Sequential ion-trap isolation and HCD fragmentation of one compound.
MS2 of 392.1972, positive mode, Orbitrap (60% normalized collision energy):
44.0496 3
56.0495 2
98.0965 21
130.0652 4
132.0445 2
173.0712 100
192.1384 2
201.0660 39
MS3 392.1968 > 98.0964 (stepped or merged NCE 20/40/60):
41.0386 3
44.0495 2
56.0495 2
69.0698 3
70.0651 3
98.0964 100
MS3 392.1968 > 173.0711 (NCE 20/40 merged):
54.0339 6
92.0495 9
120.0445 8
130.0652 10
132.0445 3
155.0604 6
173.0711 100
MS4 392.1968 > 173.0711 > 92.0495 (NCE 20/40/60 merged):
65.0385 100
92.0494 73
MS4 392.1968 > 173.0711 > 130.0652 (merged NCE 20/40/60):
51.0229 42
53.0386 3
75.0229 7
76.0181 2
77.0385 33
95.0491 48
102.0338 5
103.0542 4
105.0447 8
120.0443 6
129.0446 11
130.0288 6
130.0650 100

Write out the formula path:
C23H26N3O3+ -(C17H14N2O3)-> C6H12N+
C23H26N3O3+ -(C13H17NO2)-> C10H9N2O+ -(C4H3NO)-> C6H6N+
C23H26N3O3+ -(C13H17NO2)-> C10H9N2O+ -(CHNO)-> C9H8N+
Ion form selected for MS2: [M+H]+
MolecularFormula: C23H25N3O3
So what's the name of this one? 2-{3-oxo-3-[4-(phenoxymethyl)piperidin-1-yl]propyl}-3,4-dihydroquinazolin-4-one
Best-matching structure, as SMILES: O=C(CCc1nc2ccccc2c(=O)[nH]1)N1CCC(COc2ccccc2)CC1
